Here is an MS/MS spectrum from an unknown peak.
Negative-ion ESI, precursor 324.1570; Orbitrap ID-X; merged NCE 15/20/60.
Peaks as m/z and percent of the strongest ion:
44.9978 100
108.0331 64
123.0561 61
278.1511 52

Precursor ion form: [M+HCOO]-. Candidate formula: C14H21N3O3. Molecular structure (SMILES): CCC1(NC(=O)Nc2cccnc2OC)CCOCC1.
